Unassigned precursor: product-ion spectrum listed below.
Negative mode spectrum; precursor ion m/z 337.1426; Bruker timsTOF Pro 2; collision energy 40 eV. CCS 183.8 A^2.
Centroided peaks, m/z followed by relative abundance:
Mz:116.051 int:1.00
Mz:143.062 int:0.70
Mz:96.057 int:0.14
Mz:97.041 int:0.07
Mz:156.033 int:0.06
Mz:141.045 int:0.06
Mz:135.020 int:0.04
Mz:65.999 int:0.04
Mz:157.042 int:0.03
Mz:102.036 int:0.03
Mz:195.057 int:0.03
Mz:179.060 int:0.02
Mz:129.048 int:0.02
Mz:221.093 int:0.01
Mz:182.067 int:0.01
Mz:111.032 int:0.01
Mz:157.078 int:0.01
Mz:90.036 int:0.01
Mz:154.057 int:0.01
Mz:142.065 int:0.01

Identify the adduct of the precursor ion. [M-H]-. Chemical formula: C17H18N6O2. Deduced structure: CCn1ncc(C(=O)NC2CCN(Cc3ccc(C#N)cc3)C2=O)n1.
